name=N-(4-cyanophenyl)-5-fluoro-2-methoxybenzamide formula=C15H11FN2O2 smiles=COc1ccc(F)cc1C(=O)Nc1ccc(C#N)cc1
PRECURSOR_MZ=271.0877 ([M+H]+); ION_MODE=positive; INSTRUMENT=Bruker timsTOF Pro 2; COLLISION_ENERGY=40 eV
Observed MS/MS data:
[153.036,100] [95.030,33] [110.017,28] [138.012,15] [97.046,10] [77.040,4] [125.041,3] [75.024,2] [123.036,2] [82.022,2]
